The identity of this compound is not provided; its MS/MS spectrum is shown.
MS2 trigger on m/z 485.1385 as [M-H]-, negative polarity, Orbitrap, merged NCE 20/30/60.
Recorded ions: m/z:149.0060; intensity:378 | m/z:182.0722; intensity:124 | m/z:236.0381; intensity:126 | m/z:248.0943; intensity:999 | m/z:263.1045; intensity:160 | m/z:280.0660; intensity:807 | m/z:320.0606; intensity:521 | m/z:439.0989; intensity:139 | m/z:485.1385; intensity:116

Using [M-H]-, the arithmetic 485.1385 + 1.0073 gives 486.1458 Da for M.
Neutral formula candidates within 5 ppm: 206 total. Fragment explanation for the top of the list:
C22H28F2N2O4S2 -0.2 ppm, 96%
C18H25F3N2O10 -0.7 ppm, 96%
C11H24F5N10O2PS -0.9 ppm, 100%
C16H21F2N10O4P +1.0 ppm, 100%
C25H22N6O3S -3.4 ppm, 100%
Result: C25H22N6O3S (-3.4 ppm, RDBE 18). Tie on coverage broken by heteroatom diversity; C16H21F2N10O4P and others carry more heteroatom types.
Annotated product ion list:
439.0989 C23H15N6O2S-, loss of ethanol (C2H6O)
320.0606 C16H10N5OS-, loss of C9H11NO2
280.0660 C14H10N5S-, loss of C11H11NO3
248.0943 C14H10N5-, loss of C11H11NO3S
149.0060 C8H5OS-, loss of C17H16N6O2
Fragment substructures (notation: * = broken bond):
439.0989 *C(=O)c1ccccc1NC(=O)CSc1nnc2c3cc(-c4ccc(C)cc4)nn3ccn12
320.0606 *C(=O)CSc1nnc2c3cc(-c4ccc(C)cc4)nn3ccn12
280.0660 *Sc1nnc2c3cc(-c4ccc(C)cc4)nn3ccn12
248.0943 *c1nnc2c3cc(-c4ccc(C)cc4)nn3ccn12
This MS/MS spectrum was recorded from CCOC(=O)c1ccccc1NC(=O)CSc1nnc2c3cc(-c4ccc(C)cc4)nn3ccn12, which has the formula C25H22N6O3S.
